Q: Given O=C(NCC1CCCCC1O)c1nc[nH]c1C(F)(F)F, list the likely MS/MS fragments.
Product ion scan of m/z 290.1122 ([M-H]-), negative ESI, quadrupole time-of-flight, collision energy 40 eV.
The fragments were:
mass	abundance	assignment
91.0177	3
92.0263	2
95.0259	4
113.0149	2
115.0110	4	C4HF2N2-
120.0203	3	C5H2N3O-
122.0117	3
133.0276	3
135.0173	27	C4H2F3N2-
138.0107	100	C5HFN3O-
140.0272	3
141.0102	4
148.0149	10
149.0231	13
151.0186	4
158.0359	3
158.0718	3	C9H8N3-
174.0662	6	C9H8N3O-
230.0940	32	C12H12N3O2-
250.1007	17	C12H13FN3O2-
